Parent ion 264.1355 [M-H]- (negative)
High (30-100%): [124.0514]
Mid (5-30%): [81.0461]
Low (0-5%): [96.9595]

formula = C13H19N3O3
precursor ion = C13H18N3O3-
fragments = 124.0514 C5H6N3O-, 81.0461 C4H5N2-
smiles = C1CCCC(CC(=O)O)(NC(=O)c2cnn(C)c2)C1
instrument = Bruker timsTOF Pro 2
collision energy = 40 eV
ccs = 167.0
